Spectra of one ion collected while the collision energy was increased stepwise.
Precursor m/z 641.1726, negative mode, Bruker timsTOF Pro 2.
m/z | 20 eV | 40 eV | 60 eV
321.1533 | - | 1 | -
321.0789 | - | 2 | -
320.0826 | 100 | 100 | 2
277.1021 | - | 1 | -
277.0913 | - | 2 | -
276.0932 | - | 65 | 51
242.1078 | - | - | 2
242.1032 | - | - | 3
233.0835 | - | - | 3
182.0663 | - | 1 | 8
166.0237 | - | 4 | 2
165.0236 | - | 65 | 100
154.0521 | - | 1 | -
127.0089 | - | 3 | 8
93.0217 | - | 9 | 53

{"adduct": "[2M-H]-", "fragments": "276.0932 C12H14N5OS-, 165.0236 C6H5N4S-", "formula": "C13H15N5O3S", "smiles": "Cc1nc(-c2nnc[nH]2)sc1C(=O)N1CCCCC1C(=O)O"}
